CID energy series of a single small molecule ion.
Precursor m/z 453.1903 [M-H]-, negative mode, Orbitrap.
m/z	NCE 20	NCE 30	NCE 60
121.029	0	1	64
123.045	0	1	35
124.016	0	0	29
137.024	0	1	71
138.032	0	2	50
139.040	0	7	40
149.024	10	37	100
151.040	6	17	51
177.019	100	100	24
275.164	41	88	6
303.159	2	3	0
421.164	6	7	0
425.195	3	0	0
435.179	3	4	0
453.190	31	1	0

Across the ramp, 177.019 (C9H5O4-) is the base peak at the low end and 149.024 (C8H5O3-) at the high end.
Formula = C26H30O7
Np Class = Shikimates and Phenylpropanoids > Flavonoids > Dihydroflavonols
Smiles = C=C(C)C(CC=C(C)C)Cc1c(O)cc(OC)c2c1OC(c1ccc(O)cc1O)C(O)C2=O
Name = Kushenol I
Main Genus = Sophora
